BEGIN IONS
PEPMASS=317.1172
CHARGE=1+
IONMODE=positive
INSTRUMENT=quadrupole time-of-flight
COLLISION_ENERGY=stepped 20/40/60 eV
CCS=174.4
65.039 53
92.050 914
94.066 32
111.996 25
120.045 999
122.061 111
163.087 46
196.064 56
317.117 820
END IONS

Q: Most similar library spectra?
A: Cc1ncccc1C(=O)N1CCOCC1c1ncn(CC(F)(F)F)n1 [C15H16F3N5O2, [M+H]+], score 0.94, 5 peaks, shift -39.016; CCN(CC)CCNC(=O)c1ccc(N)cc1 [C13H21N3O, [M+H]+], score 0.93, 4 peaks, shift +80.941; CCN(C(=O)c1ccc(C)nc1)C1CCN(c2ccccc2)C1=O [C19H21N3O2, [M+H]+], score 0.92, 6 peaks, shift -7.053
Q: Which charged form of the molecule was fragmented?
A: [M+H]+
Q: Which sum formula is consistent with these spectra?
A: C16H17ClN4O
Q: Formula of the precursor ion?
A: C16H18ClN4O+
Q: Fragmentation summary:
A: 122.061 C7H8NO+, 120.045 C7H6NO+, 92.050 C6H6N+
Q: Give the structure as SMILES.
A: c1(Cl)ccc(N2CCN(C(=O)c3cncc(C)c3)CC2)nc1
